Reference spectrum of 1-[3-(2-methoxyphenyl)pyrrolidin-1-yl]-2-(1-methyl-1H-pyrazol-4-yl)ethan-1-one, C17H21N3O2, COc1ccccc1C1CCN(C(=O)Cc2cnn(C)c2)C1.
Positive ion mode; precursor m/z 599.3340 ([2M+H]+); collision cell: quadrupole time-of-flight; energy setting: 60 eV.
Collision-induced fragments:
strong (>30%): 95.0597 123.0579 161.0976 178.1247
medium (5-30%): 91.0570 146.0724 149.1065 152.0806
weak (<5%): 121.0640
